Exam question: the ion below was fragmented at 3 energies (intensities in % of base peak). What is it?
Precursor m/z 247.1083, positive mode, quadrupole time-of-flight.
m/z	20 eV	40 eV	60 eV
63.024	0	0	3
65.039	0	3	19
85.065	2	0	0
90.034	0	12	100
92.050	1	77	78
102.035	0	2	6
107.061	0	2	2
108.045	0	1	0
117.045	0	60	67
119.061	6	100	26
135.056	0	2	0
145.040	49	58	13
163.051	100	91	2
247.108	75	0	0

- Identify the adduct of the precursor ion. [M+H]+
- List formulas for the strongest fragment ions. 163.051 C8H7N2O2+, 145.040 C8H5N2O+, 119.061 C7H7N2+, 117.045 C7H5N2+, 65.039 C5H5+
- Which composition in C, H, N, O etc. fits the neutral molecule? C13H14N2O3
- Candidate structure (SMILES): O=C(OCC1CCCO1)c1cccc2[nH]ncc12
- Compound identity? (oxolan-2-yl)methyl 1H-indazole-4-carboxylate
